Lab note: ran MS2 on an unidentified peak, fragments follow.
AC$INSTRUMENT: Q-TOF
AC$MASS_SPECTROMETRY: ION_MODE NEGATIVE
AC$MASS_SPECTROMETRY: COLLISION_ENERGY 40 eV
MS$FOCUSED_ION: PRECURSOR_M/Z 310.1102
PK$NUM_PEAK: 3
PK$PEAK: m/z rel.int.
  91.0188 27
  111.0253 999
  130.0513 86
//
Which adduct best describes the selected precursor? [M-H]-. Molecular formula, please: C15H18FNO5. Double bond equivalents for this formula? 7. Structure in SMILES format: O=C(O)C1COCCN1C(=O)CCCOc1ccccc1F.
